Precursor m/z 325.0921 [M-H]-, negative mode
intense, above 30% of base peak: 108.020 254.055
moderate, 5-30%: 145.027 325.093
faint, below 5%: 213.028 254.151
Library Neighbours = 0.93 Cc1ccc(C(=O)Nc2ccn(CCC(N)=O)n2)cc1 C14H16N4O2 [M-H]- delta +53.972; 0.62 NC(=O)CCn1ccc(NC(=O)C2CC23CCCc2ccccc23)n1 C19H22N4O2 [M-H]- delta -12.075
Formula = C14H13F3N4O2
Fragments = 254.055 C11H7F3N3O-, 145.027 C7H4F3-, 108.020 C4H2N3O-
Groups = amide; benzene ring; pyrazole; trifluoromethyl
Smiles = c1cc(C(F)(F)F)ccc1C(=O)Nc1ccn(CCC(N)=O)n1
Instrument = Bruker timsTOF Pro 2
Collision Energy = stepped 20/40/60 eV
Ccs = 174.1
